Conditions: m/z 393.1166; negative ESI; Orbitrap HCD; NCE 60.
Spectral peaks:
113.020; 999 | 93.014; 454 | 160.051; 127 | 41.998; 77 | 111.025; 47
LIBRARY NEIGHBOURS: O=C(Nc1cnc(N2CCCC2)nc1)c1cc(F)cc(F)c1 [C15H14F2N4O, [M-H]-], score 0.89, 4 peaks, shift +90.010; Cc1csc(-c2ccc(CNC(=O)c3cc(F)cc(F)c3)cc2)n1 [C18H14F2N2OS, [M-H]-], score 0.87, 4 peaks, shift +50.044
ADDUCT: [M-H]-
FORMULA: C21H16F2N4O2
FRAGMENTS: 93.014 C6H2F-; 41.998 CNO-
RDBE: 15
GROUPS: amide; urea; benzene ring; pyridine; aryl fluoride
NAME: 3,5-DIFLUORO-N-[6-(2-OXO-3-PHENYLIMIDAZOLIDIN-1-YL)PYRIDIN-3-YL]BENZAMIDE
SMILES: O=C(Nc1ccc(N2CCN(c3ccccc3)C2=O)nc1)c1cc(F)cc(F)c1
